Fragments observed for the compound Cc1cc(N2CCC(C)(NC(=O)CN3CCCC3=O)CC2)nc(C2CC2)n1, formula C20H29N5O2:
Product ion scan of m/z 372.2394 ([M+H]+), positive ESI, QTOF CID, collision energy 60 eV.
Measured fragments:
# big peaks (>30%)
133.076 162.103
# mid-size peaks (5-30%)
98.060 230.166
# small peaks (<5%)
92.050 150.103 176.119 202.135 216.150 231.164 247.192
